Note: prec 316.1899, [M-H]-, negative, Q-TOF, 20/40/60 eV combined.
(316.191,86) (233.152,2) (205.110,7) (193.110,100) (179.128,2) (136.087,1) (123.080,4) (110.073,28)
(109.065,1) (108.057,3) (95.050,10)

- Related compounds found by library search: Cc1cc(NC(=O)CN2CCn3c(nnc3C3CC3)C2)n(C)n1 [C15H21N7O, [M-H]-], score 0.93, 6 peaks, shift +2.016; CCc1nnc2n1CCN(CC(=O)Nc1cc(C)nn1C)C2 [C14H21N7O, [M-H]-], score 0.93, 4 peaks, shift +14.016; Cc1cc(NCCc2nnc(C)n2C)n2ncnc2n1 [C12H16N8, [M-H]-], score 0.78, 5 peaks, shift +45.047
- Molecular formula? C15H23N7O
- Which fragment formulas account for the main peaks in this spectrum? 205.110 C10H13N4O-, 193.110 C9H13N4O-, 110.073 C5H8N3-, 108.057 C5H6N3-
- Annotated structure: Cc1cc(NC(=O)CN2CCn3c(nnc3C(C)C)C2)n(C)n1
- Exam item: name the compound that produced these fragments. N-(1,3-dimethyl-1H-pyrazol-5-yl)-2-[3-(propan-2-yl)-5H,6H,7H,8H-[1,2,4]triazolo[4,3-a]pyrazin-7-yl]acetamide
